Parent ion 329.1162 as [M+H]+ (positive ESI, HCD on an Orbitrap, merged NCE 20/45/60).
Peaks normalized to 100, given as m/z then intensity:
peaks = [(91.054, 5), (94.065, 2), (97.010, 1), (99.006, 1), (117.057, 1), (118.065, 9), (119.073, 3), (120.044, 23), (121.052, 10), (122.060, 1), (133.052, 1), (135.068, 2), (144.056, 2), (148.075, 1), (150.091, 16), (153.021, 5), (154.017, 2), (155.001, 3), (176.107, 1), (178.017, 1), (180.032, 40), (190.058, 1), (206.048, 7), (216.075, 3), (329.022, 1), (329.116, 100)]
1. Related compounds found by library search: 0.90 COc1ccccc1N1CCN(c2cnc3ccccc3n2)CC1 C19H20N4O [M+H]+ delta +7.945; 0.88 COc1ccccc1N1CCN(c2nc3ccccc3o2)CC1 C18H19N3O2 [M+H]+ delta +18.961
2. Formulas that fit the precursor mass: C17H17ClN4O (-0.5 ppm), C14H26ClFOS2 (-2.6 ppm), C13H18FN4O3P (-3.4 ppm); 33 CHNOPSFCl formulas within 5 ppm
3. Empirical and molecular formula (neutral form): C17H17ClN4O
4. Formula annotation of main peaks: 206.048 C10H9ClN3+; 180.032 C8H7ClN3+; 153.021 C7H6ClN2+; 150.091 C9H12NO+; 120.044 C7H6NO+; 119.073 C8H9N+; 118.065 C8H8N+; 91.054 C7H7+
5. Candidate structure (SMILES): COc1ccccc1N1CCN(c2ncc(C#N)cc2Cl)CC1
